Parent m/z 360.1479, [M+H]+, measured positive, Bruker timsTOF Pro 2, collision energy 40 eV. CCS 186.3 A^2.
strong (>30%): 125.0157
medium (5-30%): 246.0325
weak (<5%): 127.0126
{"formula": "C19H22ClN3O2", "fragments": "246.0325 C13H9ClNO2+, 125.0157 C7H6Cl+", "diagnostic_ions": "125.0157 = chlorobenzyl", "groups": "amide, secondary amine, benzene ring, pyridine, piperazine, aryl chloride", "smiles": "CC1CN(C(=O)c2ccc(=O)n(Cc3ccccc3Cl)c2)CC(C)N1"}
